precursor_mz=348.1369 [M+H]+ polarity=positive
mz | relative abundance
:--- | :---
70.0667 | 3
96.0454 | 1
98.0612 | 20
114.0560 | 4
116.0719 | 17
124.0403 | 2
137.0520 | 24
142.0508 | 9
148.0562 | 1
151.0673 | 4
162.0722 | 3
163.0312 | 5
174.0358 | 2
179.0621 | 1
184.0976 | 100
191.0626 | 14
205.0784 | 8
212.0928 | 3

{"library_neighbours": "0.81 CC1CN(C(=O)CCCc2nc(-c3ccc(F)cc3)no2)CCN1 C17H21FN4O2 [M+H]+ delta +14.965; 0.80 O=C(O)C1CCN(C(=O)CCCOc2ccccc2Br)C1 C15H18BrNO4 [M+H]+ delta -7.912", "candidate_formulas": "C14H19F2N3O5 (+1.0 ppm), C10H24ClFN5O3P (+2.0 ppm), C17H18FN3O4 (+4.3 ppm), C15H26NO4PS (-6.9 ppm), C13H20F2N5O2P (-7.6 ppm); 73 CHNOPSFCl formulas within 10 ppm", "formula": "C17H18FN3O4", "name": "1-{4-[3-(4-fluorophenyl)-1,2,4-oxadiazol-5-yl]butanoyl}pyrrolidine-3-carboxylic acid", "smiles": "OC(=O)C1CCN(C(=O)CCCc2nc(-c3ccc(F)cc3)no2)C1", "instrument": "Bruker timsTOF Pro 2", "collision_energy": "40 eV"}
